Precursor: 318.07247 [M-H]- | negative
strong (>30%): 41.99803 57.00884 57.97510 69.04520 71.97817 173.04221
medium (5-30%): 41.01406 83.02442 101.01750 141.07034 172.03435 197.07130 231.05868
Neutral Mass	319.0813
Formula	C15H17N3OS2
Fragments	231.05868 C12H11N2OS-, 173.04221 C11H9S-, 172.03435 C11H8S-, 101.01750 C3H5N2S-, 71.97817 CN2S-, 57.97510 CNS-, 57.00884 CHN2O-, 41.99803 CNO-
Rdbe	9
Smiles	CCNC(=S)NNC(=O)c1csc(C)c1-c1ccccc1
Name	N-ethyl-2-[(5-methyl-4-phenyl-3-thienyl)carbonyl]hydrazinecarbothioamide
Instrument	Orbitrap ID-X
Collision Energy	NCE 60%
